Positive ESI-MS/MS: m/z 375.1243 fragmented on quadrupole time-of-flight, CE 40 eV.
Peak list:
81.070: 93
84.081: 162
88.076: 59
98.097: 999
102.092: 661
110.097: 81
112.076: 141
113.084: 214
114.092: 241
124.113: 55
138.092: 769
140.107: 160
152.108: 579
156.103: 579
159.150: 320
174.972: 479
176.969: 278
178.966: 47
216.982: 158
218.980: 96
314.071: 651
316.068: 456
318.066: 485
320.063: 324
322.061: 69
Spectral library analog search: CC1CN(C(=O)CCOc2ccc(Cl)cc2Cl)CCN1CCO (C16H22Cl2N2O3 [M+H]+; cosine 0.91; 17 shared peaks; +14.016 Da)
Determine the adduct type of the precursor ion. [M+H]+
Exact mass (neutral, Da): 374.1164
Determine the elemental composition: C17H24Cl2N2O3
Formula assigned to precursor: C17H25Cl2N2O3+
Structure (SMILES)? C(CC(=O)N1CC(C)N(CCO)C(C)C1)Oc1ccc(Cl)cc1Cl
